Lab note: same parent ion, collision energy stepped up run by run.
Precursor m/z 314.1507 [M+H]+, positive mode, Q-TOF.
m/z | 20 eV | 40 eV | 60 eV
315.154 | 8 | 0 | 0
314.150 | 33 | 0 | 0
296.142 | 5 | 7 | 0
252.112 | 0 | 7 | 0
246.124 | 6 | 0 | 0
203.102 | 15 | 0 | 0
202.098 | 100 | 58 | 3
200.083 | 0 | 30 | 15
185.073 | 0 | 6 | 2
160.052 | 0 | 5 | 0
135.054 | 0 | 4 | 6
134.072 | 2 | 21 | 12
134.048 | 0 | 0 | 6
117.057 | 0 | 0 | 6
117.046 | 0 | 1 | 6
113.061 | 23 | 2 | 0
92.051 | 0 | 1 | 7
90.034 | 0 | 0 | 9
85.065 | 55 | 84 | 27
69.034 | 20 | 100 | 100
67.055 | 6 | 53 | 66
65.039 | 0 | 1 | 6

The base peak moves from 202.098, C11H12N3O+, at the lowest energy to 69.034, C4H5O+, at the highest.
{"fragments": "202.098 C11H12N3O+, 200.083 C11H10N3O+, 134.072 C7H8N3+, 113.061 C6H9O2+, 85.065 C5H9O+, 69.034 C4H5O+, 67.055 C5H7+", "formula": "C17H19N3O3", "smiles": "O=C(Nc1cccc(-c2noc(C3CC3)n2)c1)C1CCOCC1"}
